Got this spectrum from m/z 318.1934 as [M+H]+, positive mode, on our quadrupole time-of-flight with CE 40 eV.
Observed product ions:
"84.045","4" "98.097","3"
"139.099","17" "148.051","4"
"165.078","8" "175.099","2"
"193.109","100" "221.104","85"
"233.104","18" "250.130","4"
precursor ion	C16H24N5O2+
fragments	233.104 C11H13N4O2+; 221.104 C10H13N4O2+; 193.109 C9H13N4O+; 165.078 C7H9N4O+; 139.099 C6H11N4+
formula	C16H23N5O2
smiles	CN(C)c1ncncc1NC(=O)C1CC(=O)N(C2CCCC2)C1
